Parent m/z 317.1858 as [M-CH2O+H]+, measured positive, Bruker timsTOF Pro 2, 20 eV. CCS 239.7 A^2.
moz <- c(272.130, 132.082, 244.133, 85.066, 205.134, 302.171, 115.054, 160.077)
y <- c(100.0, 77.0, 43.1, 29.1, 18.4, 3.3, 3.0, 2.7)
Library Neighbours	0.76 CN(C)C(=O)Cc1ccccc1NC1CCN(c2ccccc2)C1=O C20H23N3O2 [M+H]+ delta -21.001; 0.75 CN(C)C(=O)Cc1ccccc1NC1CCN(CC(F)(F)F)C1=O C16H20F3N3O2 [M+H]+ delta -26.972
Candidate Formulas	C19H26N2O4 (-0.5 ppm), C12H26ClF3N6 (+9.0 ppm), C19H27ClN4 (-9.6 ppm); 39 CHNOPSFCl formulas within 10 ppm
Formula	C19H26N2O4
Precursor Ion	C18H25N2O3+
Fragments	272.130 C16H18NO3+, 244.133 C15H18NO2+, 132.082 C9H10N+
Groups	amide; benzene ring
Smiles	NC(=O)C1(CNC(=O)c2ccccc2OCC2CCCO2)CCCC1
